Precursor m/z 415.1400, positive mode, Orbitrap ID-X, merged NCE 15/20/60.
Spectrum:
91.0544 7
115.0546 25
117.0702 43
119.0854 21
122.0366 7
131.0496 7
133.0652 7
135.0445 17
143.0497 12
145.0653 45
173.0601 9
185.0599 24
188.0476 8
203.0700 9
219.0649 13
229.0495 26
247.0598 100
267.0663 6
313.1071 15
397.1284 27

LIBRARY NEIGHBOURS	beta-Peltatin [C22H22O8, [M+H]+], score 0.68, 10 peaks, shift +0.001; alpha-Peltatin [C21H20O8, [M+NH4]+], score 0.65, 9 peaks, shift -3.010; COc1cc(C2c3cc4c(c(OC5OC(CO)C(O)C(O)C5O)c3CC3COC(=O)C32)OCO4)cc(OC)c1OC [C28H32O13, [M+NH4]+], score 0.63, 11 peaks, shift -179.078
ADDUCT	[M+H]+
CANDIDATE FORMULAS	C20H22ClF3N2O2 (+1.3 ppm), C22H22O8 (+3.0 ppm), C16H15F5N8 (-3.0 ppm), C16H23FN6O2S2 (+4.7 ppm); 97 CHNOPSFCl formulas within 5 ppm
FORMULA	C22H22O8
NEUTRAL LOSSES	H2O (water) to 397.1284
CLASS	Lignans, neolignans and related compounds > Lignan lactones > Podophyllotoxins
NP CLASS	Shikimates and Phenylpropanoids / Lignans / Arylnaphthalene and aryltetralin lignans
GROUPS	lactone; alcohol; methoxy; benzene ring
NAME	podophyllotoxin
SMILES	COc1cc(C2c3cc4c(cc3C(O)C3COC(=O)C23)OCO4)cc(OC)c1OC
REPORTED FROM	Sinopodophyllum hexandrum, Podophyllum peltatum, Dysosma pleiantha, among others
